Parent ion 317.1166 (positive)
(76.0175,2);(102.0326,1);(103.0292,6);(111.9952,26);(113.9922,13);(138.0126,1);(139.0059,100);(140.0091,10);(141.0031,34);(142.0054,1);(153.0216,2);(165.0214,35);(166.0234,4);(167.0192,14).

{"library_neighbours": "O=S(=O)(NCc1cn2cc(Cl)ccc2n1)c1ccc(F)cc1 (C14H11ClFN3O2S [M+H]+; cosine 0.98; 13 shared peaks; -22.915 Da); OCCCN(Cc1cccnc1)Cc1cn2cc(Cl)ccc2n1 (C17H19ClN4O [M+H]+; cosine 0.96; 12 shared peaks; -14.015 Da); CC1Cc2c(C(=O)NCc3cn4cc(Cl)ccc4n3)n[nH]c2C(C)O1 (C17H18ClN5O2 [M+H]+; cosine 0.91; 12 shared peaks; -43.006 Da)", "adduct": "[M+H]+", "formula": "C16H17ClN4O", "fragments": "165.0214 C8H6ClN2+; 103.0292 C6H3N2+", "smiles": "OCCN(Cc1cccnc1)Cc1cn2cc(Cl)ccc2n1", "instrument": "Bruker timsTOF Pro 2", "collision_energy": "60 eV", "ccs": "168.6"}
